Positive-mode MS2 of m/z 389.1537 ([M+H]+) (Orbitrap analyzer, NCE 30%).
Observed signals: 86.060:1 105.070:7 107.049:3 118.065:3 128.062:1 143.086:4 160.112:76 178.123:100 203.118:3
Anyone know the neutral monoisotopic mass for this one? 388.1457. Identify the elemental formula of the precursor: C20H25N2O4S+. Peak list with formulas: 203.118 C12H15N2O+, 178.123 C11H16NO+, 160.112 C11H14N+, 143.086 C11H11+, 105.070 C8H9+. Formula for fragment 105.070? C8H9+. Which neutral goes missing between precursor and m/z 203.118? C8H10O3S. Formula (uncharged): C20H24N2O4S. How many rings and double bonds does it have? 10. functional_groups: urea; benzene ring; morpholine. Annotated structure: CC1CN(C(=O)NCc2ccc(S(C)(=O)=O)cc2)CC(c2ccccc2)O1.
